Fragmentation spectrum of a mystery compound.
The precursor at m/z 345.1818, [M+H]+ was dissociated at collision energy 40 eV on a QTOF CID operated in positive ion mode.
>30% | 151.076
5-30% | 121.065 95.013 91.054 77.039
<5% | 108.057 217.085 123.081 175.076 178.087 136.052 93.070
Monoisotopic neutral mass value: 344.1736. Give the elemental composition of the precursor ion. C19H25N2O4+. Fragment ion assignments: 151.076 C9H11O2+; 121.065 C8H9O+; 95.013 C5H3O2+; 91.054 C7H7+; 77.039 C6H5+. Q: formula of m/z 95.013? C5H3O2+. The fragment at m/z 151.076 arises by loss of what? C10H14N2O2. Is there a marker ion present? 91.054 = benzyl/tropylium, 77.039 = phenyl. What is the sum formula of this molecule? C19H24N2O4. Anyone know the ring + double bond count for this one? 9. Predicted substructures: amide, methoxy, secondary amine, benzene ring, piperidine, furan. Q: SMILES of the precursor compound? COc1cc(CNC2CCN(C(=O)c3ccoc3)CC2)cc(OC)c1.
